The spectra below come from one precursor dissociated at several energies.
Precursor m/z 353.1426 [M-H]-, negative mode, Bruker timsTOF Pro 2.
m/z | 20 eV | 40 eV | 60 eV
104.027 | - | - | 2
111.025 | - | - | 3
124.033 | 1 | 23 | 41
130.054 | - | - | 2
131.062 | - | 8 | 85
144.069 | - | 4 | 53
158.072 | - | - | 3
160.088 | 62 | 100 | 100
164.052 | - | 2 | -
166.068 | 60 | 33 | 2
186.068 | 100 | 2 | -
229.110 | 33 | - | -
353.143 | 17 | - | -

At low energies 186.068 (C10H8N3O-) dominates the spectrum; 160.088 (C9H10N3-) does so at high energies.
fragments: 229.110 C12H13N4O-; 186.068 C10H8N3O-; 166.068 C9H9FNO-; 160.088 C9H10N3-; 144.069 C9H8N2-; 131.062 C8H7N2-
formula: C19H19FN4O2
smiles: Cc1cccc2[nH]c(CNC(=O)N3CCOc4cc(F)ccc4C3)nc12
